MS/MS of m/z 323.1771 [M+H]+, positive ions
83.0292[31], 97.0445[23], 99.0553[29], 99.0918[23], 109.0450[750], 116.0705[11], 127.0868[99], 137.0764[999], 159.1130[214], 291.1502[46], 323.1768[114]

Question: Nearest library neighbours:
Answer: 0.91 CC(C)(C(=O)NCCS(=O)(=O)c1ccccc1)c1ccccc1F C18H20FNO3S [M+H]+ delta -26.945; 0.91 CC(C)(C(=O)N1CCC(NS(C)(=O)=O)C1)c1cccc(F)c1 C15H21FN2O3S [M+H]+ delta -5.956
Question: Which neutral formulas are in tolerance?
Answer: C17H23FN2O3 (+1.7 ppm), C20H22N2O2 (+5.3 ppm), C10H20F2N8O2 (+6.5 ppm), C14H27FN2O3S (-8.7 ppm); 27 CHNOPSFCl formulas within 10 ppm
Question: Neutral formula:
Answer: C17H23FN2O3
Question: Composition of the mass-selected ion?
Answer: C17H24FN2O3+
Question: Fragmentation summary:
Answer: 291.1502 C16H20FN2O2+; 159.1130 C7H15N2O2+; 137.0764 C9H10F+; 127.0868 C6H11N2O+; 109.0450 C7H6F+
Question: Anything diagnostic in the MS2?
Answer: 109.0450 = fluorobenzyl
Question: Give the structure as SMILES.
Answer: COC(=O)N1CCCN(C(=O)C(C)(C)c2cccc(F)c2)CC1
Question: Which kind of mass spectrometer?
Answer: Bruker timsTOF Pro 2
Question: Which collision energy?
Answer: stepped 20/40/60 eV
Question: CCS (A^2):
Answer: 169.2
